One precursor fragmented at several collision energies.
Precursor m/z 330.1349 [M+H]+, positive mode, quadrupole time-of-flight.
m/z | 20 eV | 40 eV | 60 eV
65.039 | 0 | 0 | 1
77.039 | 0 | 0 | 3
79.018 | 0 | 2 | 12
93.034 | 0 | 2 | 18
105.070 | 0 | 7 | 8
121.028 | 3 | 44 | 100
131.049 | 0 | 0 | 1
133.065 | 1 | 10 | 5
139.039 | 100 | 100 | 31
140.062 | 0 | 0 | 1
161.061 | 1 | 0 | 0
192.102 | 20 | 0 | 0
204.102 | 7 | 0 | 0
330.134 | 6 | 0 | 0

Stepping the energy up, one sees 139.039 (C7H7O3+) lose its lead to 121.028 (C7H5O2+).
Q: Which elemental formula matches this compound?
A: C18H19NO5
Q: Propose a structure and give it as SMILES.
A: Cc1oc(CN(C)C(=O)C2COc3ccccc3C2)cc1C(=O)O
